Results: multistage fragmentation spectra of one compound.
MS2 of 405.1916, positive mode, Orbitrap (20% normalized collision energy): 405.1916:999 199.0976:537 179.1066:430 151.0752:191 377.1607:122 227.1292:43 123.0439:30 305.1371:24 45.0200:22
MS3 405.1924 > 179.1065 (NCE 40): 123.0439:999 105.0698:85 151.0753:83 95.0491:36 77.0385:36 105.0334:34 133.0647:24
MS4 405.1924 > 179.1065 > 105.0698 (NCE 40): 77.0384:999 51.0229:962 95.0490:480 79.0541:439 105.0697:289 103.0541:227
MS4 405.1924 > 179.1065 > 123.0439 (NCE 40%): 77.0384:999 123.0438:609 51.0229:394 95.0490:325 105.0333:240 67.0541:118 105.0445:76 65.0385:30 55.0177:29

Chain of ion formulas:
C23H25N4O3+ -(C12H10N4O)-> C11H15O2+ -(C3H6O2)-> C8H9+
C23H25N4O3+ -(C12H10N4O)-> C11H15O2+ -(C4H8)-> C7H7O2+
Which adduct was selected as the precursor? [M+H]+. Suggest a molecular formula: C23H24N4O3. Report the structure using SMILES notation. CCOc1ccc(Cc2nc(-c3cccc(-c4ccnn4C)c3)no2)cc1OCC. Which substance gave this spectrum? 5-[(3,4-DIETHOXYPHENYL)METHYL]-3-[3-(1-METHYL-1H-PYRAZOL-5-YL)PHENYL]-1,2,4-OXADIAZOLE.
